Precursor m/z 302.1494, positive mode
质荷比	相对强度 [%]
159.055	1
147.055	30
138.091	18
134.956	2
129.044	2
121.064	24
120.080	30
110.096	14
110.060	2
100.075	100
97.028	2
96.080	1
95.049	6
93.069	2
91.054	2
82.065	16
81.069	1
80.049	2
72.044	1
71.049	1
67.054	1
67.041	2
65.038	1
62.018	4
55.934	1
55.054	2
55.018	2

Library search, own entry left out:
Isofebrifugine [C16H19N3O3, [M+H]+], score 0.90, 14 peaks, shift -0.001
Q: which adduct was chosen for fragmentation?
[M+H]+
Candidate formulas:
C8H23N5O5S (+0.4 ppm), C16H19N3O3 (-1.7 ppm), C9H16FN9O2 (+3.4 ppm), C16H22ClF2N (+4.1 ppm), C9H25ClN5O2P (-4.4 ppm); 16 CHNOPSFCl formulas within 5 ppm
Suggest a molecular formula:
C16H19N3O3
Write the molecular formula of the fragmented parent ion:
C16H20N3O3+
Formula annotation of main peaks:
147.055 C8H7N2O+, 120.080 C8H10N+, 100.075 C5H10NO+
State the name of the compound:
Febrifugine
Write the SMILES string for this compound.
O=C(CC1NCCCC1O)Cn1cnc2ccccc2c1=O
Genus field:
Hydrangea
Which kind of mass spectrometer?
Orbitrap ID-X
Collision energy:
60% (normalized)
